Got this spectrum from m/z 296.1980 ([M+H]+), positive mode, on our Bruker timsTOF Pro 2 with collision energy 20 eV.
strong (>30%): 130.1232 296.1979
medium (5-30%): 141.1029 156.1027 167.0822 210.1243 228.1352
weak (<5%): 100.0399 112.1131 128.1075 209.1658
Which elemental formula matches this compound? C15H25N3O3
Assigned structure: CCC1(C)CN(C(=O)Nc2cc(C(C)(C)C)on2)CCO1
